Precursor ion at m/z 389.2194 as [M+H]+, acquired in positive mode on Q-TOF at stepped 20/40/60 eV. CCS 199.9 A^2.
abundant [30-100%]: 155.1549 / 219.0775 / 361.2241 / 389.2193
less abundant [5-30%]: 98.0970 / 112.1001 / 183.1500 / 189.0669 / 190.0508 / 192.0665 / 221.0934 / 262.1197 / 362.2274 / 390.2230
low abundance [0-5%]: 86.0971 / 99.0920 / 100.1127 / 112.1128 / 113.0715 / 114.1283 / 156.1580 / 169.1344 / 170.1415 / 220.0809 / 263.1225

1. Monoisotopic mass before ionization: 388.2111
2. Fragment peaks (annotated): 361.2241 C19H29N4O3+; 262.1197 C13H16N3O3+; 219.0775 C11H11N2O3+; 183.1500 C10H19N2O+; 155.1549 C9H19N2+
3. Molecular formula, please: C20H28N4O4
4. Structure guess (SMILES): COc1cc2nc(CN3CCN(CC(C)C)C(=O)C3C)[nH]c(=O)c2cc1OC
